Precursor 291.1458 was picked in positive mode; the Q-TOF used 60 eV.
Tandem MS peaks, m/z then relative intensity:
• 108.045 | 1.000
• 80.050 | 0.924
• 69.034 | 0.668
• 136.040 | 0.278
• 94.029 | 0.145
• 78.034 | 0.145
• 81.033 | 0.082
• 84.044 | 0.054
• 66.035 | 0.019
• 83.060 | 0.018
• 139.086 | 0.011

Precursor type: [M+H]+
Which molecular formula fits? C14H18N4O3
Any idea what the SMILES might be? CCc1nc(C(C)(C)NC(=O)c2ncoc2C2CC2)no1
